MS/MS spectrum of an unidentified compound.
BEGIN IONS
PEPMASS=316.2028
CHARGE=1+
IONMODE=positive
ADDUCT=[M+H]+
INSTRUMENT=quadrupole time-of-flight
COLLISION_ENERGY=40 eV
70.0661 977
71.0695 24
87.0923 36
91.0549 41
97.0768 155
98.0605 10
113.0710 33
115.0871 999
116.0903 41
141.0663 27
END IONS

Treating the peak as [M+H]+ leaves a neutral of 316.2028 - 1.0073 = 315.1955 Da.
Of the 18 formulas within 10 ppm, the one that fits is C18H25N3O2 (+2.7 ppm, RDBE 8).
Top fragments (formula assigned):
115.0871 C5H11N2O+, loss of C13H15NO
113.0710 C5H9N2O+, loss of C13H17NO
97.0768 C5H9N2+, loss of C13H17NO2
91.0549 C7H7+, loss of C11H19N3O2; benzyl/tropylium
87.0923 C4H11N2+, loss of C14H15NO2
70.0661 C4H8N+, loss of C14H18N2O2
Suggested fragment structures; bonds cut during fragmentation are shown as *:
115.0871 *NC1CCCNC1=O
113.0710 *NC1CCCNC1=O
91.0549 *Cc1ccccc1
It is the C18H25N3O2 compound drawn as O=C(NCC1(Cc2ccccc2)CCC1)NC1CCCNC1=O.
